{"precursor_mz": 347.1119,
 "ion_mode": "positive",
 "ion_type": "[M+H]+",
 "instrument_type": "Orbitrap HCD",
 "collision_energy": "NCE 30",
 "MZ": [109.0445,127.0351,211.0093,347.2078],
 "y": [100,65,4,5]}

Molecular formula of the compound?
C17H13F3N4O
What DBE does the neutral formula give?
12
Groups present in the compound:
amide; benzene ring; aryl fluoride
Which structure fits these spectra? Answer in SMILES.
O=C(NCc1ccc(F)cc1F)c1cn(Cc2ccc(F)cc2)nn1
